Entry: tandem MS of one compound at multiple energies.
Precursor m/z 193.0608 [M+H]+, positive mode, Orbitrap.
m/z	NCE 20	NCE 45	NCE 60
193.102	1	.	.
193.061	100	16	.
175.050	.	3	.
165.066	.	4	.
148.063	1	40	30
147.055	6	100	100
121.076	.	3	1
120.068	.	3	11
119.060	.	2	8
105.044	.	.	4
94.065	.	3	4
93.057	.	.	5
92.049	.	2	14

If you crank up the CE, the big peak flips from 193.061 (C9H9N2O3+) to 147.055 (C8H7N2O+).
1. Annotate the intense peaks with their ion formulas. 148.063 C8H8N2O+, 147.055 C8H7N2O+, 120.068 C7H8N2+
2. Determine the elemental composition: C9H8N2O3
3. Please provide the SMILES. O=C(O)Cc1ccc2[nH]c(=O)[nH]c2c1
